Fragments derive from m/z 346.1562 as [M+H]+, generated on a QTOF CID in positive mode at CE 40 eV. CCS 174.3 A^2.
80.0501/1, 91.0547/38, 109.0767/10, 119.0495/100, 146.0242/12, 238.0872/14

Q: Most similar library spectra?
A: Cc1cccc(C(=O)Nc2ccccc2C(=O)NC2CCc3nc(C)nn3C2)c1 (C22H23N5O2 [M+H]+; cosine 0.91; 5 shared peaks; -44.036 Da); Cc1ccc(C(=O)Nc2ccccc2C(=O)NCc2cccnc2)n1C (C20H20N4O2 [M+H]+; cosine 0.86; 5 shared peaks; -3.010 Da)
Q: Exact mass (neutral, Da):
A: 345.1477
Q: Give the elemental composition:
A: C21H19N3O2
Q: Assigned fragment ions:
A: 238.0872 C15H12NO2+; 146.0242 C8H4NO2+; 119.0495 C8H7O+; 109.0767 C6H9N2+; 91.0547 C7H7+
Q: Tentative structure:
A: Cc1ccccc1C(=O)Nc1ccccc1C(=O)NCc1cccnc1
